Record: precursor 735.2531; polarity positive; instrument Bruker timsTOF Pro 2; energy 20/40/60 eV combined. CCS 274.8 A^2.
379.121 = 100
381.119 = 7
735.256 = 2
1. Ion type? [2M+Na]+
2. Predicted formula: C18H20N4O2S
